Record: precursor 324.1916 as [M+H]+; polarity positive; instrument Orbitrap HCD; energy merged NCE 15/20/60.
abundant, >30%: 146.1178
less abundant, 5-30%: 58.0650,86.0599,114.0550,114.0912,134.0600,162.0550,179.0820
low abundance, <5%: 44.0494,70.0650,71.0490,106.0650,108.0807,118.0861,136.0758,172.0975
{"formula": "C16H25N3O4", "smiles": "CCc1c(C(=O)N2CCOCC2CCOC)[nH]c(C)c1C(N)=O"}
